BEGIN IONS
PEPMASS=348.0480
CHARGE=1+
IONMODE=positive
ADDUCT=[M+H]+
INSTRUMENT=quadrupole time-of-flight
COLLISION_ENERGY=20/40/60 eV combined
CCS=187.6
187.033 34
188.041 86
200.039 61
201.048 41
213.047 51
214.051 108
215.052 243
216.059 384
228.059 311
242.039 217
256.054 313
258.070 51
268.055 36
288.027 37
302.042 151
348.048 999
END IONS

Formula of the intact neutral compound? C15H13N3O3S2
Assign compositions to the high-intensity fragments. 302.042 C14H12N3OS2+, 256.054 C13H10N3OS+, 242.039 C12H8N3OS+, 228.059 C12H10N3S+, 216.059 C11H10N3S+
IHD? 11
Structural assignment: O=C(O)CSCC(=O)Nc1ccc(-c2cn3ccsc3n2)cc1
